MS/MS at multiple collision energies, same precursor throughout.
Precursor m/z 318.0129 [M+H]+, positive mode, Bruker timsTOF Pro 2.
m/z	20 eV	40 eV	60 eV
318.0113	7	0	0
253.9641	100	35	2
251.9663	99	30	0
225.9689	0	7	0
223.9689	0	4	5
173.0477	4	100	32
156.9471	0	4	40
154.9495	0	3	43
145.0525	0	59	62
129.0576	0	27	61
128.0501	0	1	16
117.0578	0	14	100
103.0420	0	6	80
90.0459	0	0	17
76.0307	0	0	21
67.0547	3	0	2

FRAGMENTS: 251.9663 C10H7BrNO2+, 173.0477 C10H7NO2+, 154.9495 C6H4Br+, 145.0525 C9H7NO+, 129.0576 C9H7N+, 128.0501 C9H6N+, 117.0578 C8H7N+, 103.0420 C7H5N+
FORMULA: C15H12BrNO2
CLASS: Pyrrolidines
SMILES: O=C1C2C3C=CC(C3)C2C(=O)N1c1ccc(Br)cc1
